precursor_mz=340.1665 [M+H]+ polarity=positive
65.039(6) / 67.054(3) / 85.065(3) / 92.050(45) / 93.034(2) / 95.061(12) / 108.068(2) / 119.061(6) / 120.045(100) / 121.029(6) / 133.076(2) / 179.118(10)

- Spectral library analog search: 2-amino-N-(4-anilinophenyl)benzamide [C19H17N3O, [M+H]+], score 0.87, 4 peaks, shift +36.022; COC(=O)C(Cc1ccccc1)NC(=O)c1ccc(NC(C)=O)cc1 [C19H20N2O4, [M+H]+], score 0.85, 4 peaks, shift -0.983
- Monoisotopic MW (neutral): 339.1583
- Composition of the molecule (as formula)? C19H21N3O3
- Write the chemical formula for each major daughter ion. 179.118 C10H15N2O+; 120.045 C7H6NO+; 119.061 C7H7N2+; 95.061 C5H7N2+; 92.050 C6H6N+; 65.039 C5H5+
- Tentative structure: CC(=O)Nc1ccc(C(=O)N(CC2CCCO2)c2ccncc2)cc1
- Instrument: Bruker timsTOF Pro 2
- Which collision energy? 60 eV
- CCS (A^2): 187.7
